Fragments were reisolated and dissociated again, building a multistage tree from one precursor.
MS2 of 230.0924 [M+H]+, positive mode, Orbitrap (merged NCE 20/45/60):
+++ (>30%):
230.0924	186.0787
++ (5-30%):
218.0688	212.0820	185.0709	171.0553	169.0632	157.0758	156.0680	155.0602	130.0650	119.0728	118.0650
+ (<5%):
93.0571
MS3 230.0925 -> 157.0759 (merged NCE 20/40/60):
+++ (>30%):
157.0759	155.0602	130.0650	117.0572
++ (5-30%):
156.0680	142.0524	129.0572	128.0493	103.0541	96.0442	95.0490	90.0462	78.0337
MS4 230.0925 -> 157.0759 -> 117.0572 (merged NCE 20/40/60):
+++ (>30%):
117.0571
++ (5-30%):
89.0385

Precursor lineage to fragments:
C12H12N3O2+ -(C2H3NO2)-> C10H9N2+ -(C2H2N)-> C8H7N+
Formula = C12H11N3O2
Class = Pyridines and derivatives
Np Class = Alkaloids; Nicotinic acid alkaloids
Name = (E)-4-Methoxy(2,2'-bipyridine)-6-carboxaldehyde oxime
Smiles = COc1cc(C=NO)nc(-c2ccccn2)c1
Reported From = Actinoalloteichus cyanogriseus
